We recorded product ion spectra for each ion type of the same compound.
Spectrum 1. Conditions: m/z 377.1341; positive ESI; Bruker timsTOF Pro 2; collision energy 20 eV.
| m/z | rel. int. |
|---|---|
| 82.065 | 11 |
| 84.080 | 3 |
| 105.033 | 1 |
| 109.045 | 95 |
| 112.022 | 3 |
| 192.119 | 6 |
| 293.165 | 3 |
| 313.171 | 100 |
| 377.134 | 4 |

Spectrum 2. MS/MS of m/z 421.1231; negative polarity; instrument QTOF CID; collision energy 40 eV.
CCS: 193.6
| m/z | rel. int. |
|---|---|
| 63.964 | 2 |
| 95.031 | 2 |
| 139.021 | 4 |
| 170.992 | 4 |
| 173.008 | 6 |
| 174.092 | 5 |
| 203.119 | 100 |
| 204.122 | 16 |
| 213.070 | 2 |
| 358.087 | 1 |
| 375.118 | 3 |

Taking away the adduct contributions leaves 376.1268 from 377.1341 as [M+H]+, 376.1249 from 421.1231 as [M+HCOO]-.
Question: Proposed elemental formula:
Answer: C19H21FN2O3S
Question: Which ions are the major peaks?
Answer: from the [M+HCOO]- precursor, 203.119 C12H15N2O-; 174.092 C11H12NO-; 173.008 C7H6FO2S-; 170.992 C7H4FO2S-
Question: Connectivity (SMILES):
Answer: O=C(NC1CCN(S(=O)(=O)Cc2ccc(F)cc2)CC1)c1ccccc1
